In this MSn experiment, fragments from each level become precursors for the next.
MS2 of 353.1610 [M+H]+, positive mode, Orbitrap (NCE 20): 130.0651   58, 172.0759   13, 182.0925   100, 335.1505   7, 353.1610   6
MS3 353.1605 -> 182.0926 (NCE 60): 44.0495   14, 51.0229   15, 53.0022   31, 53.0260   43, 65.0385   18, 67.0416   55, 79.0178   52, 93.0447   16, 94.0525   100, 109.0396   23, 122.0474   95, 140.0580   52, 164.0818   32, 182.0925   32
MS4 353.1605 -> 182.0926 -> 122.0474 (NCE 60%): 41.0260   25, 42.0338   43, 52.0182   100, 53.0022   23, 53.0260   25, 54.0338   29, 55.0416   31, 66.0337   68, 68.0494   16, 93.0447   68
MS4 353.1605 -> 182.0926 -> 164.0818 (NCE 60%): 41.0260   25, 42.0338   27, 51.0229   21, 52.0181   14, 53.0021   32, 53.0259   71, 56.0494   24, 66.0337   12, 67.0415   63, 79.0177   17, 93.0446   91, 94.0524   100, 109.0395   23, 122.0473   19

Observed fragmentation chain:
C19H21N4O3+ -(C11H9NO)-> C8H12N3O2+ -(C2H6NO)-> C6H6N2O+
C19H21N4O3+ -(C11H9NO)-> C8H12N3O2+ -(H2O)-> C8H10N3O+
1. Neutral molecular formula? C19H20N4O3
2. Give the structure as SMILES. CC1Cn2nc(C(=O)O)cc2CN1C(=O)CCc1c[nH]c2ccccc12
